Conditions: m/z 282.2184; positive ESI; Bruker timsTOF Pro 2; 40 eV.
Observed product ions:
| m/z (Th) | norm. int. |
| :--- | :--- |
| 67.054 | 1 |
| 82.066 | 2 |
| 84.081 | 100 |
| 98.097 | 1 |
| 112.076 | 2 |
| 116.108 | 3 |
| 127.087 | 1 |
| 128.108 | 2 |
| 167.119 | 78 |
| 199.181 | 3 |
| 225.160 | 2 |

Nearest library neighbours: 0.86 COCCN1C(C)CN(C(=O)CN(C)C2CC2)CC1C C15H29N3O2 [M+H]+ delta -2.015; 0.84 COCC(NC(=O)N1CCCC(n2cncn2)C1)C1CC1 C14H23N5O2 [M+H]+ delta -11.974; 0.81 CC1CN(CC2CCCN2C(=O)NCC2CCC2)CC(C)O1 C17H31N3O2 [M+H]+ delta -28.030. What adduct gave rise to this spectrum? [M+H]+. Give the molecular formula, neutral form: C15H27N3O2. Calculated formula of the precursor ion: C15H28N3O2+. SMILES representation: CC1CN(CC2CCCN2C(=O)NC2CC2)CC(C)O1.
